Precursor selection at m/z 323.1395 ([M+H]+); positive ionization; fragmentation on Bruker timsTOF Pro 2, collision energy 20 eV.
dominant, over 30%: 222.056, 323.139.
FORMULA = C19H18N2O3
FRAGMENTS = 222.056 C14H8NO2+
SMILES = o1nc2ccc(C(=O)N3CCOCC3C)cc2c1-c1ccccc1
